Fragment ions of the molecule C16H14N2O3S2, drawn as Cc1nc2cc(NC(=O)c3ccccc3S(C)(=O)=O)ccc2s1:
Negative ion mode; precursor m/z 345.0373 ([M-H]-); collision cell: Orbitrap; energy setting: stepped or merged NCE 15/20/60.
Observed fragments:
pk 180.9957 100.0 [C8H5O3S-]
pk 163.0328 8.6 [C8H7N2S-]
pk 133.0289 5.3
pk 345.0363 4.5 [C16H13N2O3S2-]
pk 60.9748 2.3 [CHOS-]
pk 63.9619 2.0 [O2S-]
